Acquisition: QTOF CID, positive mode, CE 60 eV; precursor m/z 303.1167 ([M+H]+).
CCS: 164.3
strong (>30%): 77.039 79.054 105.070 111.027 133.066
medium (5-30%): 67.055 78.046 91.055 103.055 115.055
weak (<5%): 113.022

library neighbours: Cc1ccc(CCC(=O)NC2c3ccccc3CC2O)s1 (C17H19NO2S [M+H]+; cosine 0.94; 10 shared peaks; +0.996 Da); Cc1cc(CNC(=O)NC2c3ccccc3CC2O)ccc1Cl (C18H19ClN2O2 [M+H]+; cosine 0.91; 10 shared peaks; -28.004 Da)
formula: C16H18N2O2S
fragments: 133.066 C9H9O+; 111.027 C6H7S+; 105.070 C8H9+; 79.054 C6H7+; 77.039 C6H5+
diagnostic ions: 91.055 = benzyl/tropylium, 77.039 = phenyl
smiles: CC(NC(=O)NC1c2ccccc2CC1O)c1cccs1
